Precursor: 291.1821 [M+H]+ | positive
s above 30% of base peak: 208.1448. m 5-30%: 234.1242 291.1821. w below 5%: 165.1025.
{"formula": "C15H22N4O2", "smiles": "CCOc1cccc(N2CCN(C(=O)NC3CC3)CC2)n1", "instrument": "Orbitrap ID-X", "collision_energy": "NCE 15"}
